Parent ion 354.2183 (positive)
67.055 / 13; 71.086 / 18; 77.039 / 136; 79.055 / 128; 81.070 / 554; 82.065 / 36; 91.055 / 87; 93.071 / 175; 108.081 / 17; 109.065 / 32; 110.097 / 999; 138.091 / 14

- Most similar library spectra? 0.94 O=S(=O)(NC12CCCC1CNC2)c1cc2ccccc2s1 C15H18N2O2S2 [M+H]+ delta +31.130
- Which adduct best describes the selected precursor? [M+H]+
- MolecularFormula: C21H27N3O2
- What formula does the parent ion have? C21H28N3O2+
- Assign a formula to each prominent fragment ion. 110.097 C7H12N+; 93.071 C7H9+; 81.070 C6H9+; 79.055 C6H7+; 77.039 C6H5+
- DBE: 10
- Structure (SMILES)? CCC(CC)C(=O)N1CC2CCCC2(c2nc(-c3ccccc3)no2)C1
- Which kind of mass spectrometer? Bruker timsTOF Pro 2
- Which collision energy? 60 eV
- CCS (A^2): 184.1
